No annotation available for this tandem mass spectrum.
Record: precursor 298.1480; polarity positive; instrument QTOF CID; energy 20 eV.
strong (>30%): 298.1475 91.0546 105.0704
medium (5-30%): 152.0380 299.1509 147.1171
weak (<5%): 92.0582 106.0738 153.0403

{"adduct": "[M+H]+", "formula": "C15H23NO3S", "smiles": "CC(C)C(CNC1CS(=O)(=O)CC1O)c1ccccc1"}
